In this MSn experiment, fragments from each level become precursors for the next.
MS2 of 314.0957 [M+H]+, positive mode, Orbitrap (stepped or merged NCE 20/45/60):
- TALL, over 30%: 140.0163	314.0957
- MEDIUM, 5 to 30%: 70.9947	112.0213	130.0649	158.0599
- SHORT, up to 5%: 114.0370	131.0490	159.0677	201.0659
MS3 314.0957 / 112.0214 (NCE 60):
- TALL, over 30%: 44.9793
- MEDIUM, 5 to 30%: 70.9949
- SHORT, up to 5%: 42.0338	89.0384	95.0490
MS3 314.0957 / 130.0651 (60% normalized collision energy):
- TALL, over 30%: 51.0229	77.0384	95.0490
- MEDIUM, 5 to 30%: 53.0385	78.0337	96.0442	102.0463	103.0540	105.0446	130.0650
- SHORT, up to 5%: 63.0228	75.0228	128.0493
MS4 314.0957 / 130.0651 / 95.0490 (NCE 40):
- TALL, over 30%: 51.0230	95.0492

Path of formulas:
C16H16N3O2S+, minus C11H10N2O2 gives C5H6NS+
C16H16N3O2S+, minus C7H8N2O2S gives C9H8N+
Formula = C16H15N3O2S
Smiles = Cc1nc(C)c(C(=O)NCc2ccc(-c3ccco3)nc2)s1
